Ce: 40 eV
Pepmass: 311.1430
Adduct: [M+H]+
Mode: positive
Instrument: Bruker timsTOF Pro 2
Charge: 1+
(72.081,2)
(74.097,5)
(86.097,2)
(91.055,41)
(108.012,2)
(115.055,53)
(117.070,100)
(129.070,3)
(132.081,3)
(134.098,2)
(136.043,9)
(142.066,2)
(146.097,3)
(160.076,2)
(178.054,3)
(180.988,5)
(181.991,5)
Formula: C15H22N2O3S
Groups: amide; sulfonamide; benzene ring
Smiles: CCN(CC)S(=O)(=O)CC(=O)NCC1Cc2ccccc21
